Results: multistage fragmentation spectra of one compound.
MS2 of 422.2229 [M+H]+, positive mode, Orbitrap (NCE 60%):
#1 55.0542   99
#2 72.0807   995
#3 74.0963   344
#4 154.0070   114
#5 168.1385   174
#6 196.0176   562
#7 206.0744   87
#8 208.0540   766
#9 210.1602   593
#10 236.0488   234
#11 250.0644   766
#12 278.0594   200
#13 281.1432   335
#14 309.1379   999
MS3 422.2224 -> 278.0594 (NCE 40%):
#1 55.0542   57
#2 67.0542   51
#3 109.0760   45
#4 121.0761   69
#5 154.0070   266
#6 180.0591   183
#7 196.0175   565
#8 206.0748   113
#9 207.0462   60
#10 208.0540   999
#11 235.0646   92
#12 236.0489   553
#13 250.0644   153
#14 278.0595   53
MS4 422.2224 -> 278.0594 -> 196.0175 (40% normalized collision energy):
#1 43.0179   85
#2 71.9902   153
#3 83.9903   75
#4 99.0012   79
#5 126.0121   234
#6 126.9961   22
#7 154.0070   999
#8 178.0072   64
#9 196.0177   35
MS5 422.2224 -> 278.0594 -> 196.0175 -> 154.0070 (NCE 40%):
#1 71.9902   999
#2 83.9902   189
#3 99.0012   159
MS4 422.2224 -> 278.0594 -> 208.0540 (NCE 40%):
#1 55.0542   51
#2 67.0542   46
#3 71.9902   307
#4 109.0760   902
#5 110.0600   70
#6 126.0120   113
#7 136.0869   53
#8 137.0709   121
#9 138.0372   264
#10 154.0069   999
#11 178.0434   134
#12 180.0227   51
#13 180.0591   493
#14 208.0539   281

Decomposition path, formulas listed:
C20H32N5O3S+ -(C8H20N2)-> C12H12N3O3S+ -(C5H6O)-> C7H6N3O2S+ -(C2H2O)-> C5H4N3OS+
C20H32N5O3S+ -(C8H20N2)-> C12H12N3O3S+ -(C3H2O2)-> C9H10N3OS+
- Empirical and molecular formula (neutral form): C20H31N5O3S
- Proposed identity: N-BUTYL-1-[4-ACETAMIDO-5-(PYRROLIDINE-1-CARBONYL)-1,3-THIAZOL-2-YL]PIPERIDINE-4-CARBOXAMIDE
- SMILES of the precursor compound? C1CCCN1C(=O)c1sc(N2CCC(C(=O)NCCCC)CC2)nc1NC(C)=O
